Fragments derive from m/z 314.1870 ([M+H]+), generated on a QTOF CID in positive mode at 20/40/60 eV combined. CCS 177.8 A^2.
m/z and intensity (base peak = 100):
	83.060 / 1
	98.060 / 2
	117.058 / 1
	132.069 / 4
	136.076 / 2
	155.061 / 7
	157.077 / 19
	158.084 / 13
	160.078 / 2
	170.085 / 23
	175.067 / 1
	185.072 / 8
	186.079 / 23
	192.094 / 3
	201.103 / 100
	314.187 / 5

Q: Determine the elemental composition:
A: C18H23N3O2
Q: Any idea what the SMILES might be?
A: COc1ccc(C(NC(=O)C(C)C2CC2)c2nccn2C)cc1
